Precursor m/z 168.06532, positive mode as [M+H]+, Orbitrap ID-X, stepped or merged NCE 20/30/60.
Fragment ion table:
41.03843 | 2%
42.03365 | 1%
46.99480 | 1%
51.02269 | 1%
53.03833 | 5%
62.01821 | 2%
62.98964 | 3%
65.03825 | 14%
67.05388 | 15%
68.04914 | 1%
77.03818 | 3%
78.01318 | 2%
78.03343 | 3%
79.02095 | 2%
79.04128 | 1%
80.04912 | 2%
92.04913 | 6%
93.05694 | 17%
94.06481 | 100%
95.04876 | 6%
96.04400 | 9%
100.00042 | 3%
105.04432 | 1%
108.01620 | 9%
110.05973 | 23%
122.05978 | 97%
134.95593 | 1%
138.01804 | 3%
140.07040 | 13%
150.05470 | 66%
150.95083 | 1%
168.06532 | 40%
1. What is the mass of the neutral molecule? 167.0582
2. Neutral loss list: H2O (water) to 150.05470; CH2O2 (formic acid (or H2O + CO)) to 122.05978
3. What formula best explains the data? C8H9NO3
4. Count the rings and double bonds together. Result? 5
5. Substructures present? carboxylic acid, pyridine
6. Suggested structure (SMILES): Cc1ccn(CC(=O)O)c(=O)c1
